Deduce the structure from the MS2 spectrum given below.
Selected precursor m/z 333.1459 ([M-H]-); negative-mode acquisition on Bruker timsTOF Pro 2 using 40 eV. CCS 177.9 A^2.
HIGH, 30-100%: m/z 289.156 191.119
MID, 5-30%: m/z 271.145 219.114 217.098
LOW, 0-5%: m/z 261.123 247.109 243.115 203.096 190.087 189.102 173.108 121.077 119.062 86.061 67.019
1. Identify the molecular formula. C17H22N2O5
2. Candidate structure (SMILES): CC(C)(C(=O)O)C(=O)NCc1cccc(NC(=O)C2CCCO2)c1
